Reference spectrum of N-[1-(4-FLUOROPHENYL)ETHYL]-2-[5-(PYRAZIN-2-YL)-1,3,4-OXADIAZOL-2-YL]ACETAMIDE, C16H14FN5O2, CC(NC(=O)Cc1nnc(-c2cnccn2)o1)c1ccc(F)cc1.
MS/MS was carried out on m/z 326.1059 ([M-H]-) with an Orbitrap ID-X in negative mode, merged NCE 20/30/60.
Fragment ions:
(40.0188, 5.2) C2H2N-, (50.0031, 4.4) C3N-, (64.0187, 9.3) C4H2N-, (91.0295, 8.4), (119.0358, 24.9) C5H3N4-, (134.0356, 21.7) C6H4N3O-, (161.0465, 31.6) C7H5N4O-, (162.0721, 12.3) C10H9FN-, (205.0776, 33.7), (206.0619, 8.4), (246.0680, 4.2) C12H9FN3O2-, (326.1061, 100.0) C16H13FN5O2-
